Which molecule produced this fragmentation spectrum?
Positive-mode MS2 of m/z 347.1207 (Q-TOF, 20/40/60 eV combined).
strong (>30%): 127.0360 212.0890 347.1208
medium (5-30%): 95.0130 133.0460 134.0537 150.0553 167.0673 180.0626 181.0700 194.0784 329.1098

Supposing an [M+H]+ ion, M works out to 347.1207 - 1.0073 = 346.1134 Da.
Accurate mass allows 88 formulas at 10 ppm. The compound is C18H16F2N2O3 (+1.5 ppm, 11 rings plus double bonds).
Identify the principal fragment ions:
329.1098 C18H15F2N2O2+, loss of water (H2O)
212.0890 C11H12F2NO+, loss of C7H5NO2
194.0784 C11H10F2N+, loss of C7H7NO3
181.0700 C10H9F2N+, loss of C8H8NO3
180.0626 C10H8F2N+, loss of C8H9NO3
167.0673 C10H9F2+, loss of C8H8N2O3
150.0553 C8H8NO2+, loss of C10H9F2NO
127.0360 C7H5F2+, loss of C11H12N2O3
Parts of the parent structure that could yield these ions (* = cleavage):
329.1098 *C1CC(c2cc(F)ccc2F)N(Cc2cc(-c3ccco3)on2)C1
212.0890 *CN1CC(O)CC1c1cc(F)ccc1F
194.0784 *CN1CC(*)CC1c1cc(F)ccc1F
181.0700 *C1CC(c2cc(F)ccc2F)N(*)C1
Match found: C18H16F2N2O3 / OC1CC(c2cc(F)ccc2F)N(Cc2cc(-c3ccco3)on2)C1
